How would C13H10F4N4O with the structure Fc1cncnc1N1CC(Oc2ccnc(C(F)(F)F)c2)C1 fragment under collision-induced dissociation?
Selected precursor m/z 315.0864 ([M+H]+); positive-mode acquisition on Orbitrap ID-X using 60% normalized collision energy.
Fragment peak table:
- up to 5%: 72.0241, 79.0287 [C4H3N2+], 125.0507 [C6H6FN2+]
- 5 to 30%: 99.0350 [C4H4FN2+], 114.0459 [C4H5FN3+], 132.0554 [C7H6N3+], 152.0617 [C7H7FN3+]
- over 30%: 126.0459 [C5H5FN3+]
